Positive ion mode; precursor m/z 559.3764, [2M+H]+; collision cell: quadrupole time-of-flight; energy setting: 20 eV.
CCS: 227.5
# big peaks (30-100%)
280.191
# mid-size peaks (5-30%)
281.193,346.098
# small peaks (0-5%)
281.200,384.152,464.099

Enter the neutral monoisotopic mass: 279.1834
Formula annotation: C16H25NO3
